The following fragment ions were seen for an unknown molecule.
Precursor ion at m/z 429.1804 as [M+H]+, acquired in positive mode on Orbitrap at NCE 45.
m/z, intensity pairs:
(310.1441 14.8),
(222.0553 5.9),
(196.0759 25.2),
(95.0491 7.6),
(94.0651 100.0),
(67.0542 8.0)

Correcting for [M+H]+, the parent compound comes out at 429.1804 - 1.0073 = 428.1731 Da.
Accurate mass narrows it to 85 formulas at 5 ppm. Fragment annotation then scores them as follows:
C13H27Cl2FN10O +0.2 ppm, 100%
C21H25ClN6O2 +0.9 ppm, 100%
C26H24N2O4 -1.1 ppm, 100%
C20H25N6O3P +1.3 ppm, 100%
Candidate C26H24N2O4 preferred (-1.1 ppm, RDBE 16); candidates such as C21H25ClN6O2 achieve the same coverage only with more heteroatom kinds.
Observed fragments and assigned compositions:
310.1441 C19H20NO3+, loss of C7H5NO
222.0553 C14H8NO2+, loss of C12H17NO2
196.0759 C13H10NO+, loss of C13H15NO3
95.0491 C6H7O+, loss of C20H18N2O3
94.0651 C6H8N+, loss of C20H17NO4
67.0542 C5H7+, loss of C21H18N2O4
Parts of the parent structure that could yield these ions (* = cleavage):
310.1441 *Nc1ccc(-c2ccc(C(=O)C3CCCC3C(=O)O)cc2)cc1
222.0553 *C(=O)Nc1ccc(-c2ccc(C(*)=O)cc2)cc1
94.0651 *Nc1ccccc1
67.0542 *C1CCCC1*
These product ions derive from c1(NC(=O)Nc2ccccc2)ccc(-c2ccc(C(=O)C3CCCC3C(=O)O)cc2)cc1, molecular formula C26H24N2O4.
